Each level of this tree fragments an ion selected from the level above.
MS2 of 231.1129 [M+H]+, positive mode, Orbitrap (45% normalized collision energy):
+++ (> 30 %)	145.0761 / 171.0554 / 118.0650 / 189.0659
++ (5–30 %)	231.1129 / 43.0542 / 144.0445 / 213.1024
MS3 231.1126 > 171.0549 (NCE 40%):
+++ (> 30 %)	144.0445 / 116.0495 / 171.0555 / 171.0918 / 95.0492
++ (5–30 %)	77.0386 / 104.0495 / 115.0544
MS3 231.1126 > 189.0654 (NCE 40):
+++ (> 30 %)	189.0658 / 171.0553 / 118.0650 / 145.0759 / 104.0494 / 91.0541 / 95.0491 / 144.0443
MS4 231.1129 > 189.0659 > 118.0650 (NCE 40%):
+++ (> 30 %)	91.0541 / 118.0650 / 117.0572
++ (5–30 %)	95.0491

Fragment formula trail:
C13H15N2O2+ -(C3H8O)-> C10H7N2O+
C13H15N2O2+ -(C3H6)-> C10H9N2O2+
1. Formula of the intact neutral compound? C13H14N2O2
2. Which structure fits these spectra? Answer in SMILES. CC(C)c1nn(-c2ccccc2)cc1C(=O)O
